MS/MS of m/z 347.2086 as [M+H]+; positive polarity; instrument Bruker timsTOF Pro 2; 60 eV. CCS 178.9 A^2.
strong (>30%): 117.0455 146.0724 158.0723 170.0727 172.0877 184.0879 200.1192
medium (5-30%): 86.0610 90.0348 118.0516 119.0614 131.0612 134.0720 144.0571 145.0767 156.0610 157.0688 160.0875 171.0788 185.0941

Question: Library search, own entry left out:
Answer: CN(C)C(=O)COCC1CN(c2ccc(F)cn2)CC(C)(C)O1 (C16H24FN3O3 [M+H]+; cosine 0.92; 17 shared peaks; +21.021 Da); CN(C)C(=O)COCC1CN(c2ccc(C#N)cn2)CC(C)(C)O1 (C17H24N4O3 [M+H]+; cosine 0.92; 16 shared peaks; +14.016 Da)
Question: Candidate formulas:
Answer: C18H26N4O3 (+2.4 ppm), C15H30ClF3N2O (+4.2 ppm), C14H30F3N2O2P (+4.7 ppm), C16H23FN8 (-4.8 ppm); 26 CHNOPSFCl formulas within 10 ppm
Question: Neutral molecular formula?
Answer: C18H26N4O3
Question: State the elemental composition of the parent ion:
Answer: C18H27N4O3+
Question: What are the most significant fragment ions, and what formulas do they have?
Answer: 184.0879 C11H10N3+, 172.0877 C10H10N3+, 170.0727 C10H8N3+, 146.0724 C8H8N3+, 117.0455 C7H5N2+
Question: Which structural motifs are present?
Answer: amide; nitrile; pyridine; morpholine
Question: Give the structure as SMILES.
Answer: Cc1ccc(N2CC(COCC(=O)N(C)C)OC(C)(C)C2)nc1C#N
Question: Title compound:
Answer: 2-{[4-(6-cyano-5-methylpyridin-2-yl)-6,6-dimethylmorpholin-2-yl]methoxy}-N,N-dimethylacetamide
